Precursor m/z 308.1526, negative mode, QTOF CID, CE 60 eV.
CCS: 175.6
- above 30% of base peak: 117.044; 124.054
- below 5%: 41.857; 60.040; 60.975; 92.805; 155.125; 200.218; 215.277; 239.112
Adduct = [M-H]-
Candidate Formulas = C17H19N5O (+3.0 ppm), C9H23N7O3S (+5.1 ppm), C12H19F4N5 (+7.2 ppm), C14H23N5OS (-7.9 ppm), C14H25F2NO2S (+8.0 ppm); 20 CHNOPSFCl formulas within 10 ppm
Formula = C17H19N5O
Fragments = 124.054 C5H6N3O-; 117.044 C7H5N2-
Groups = amide; aniline nitrogen; nitrile; benzene ring; piperidine; pyrazole
Smiles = CNC(=O)c1ccn(C2CCCN(c3ccc(C#N)cc3)C2)n1
